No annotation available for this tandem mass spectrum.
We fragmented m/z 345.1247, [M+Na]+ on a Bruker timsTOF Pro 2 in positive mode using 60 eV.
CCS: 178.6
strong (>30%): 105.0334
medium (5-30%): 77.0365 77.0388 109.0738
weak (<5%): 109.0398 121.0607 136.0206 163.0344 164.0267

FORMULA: C16H22N2O3S
SMILES: O=C(c1ccccc1)N1CCCC(S(=O)(=O)N2CCCC2)C1
NAME: 1-benzoyl-3-(pyrrolidine-1-sulfonyl)piperidine
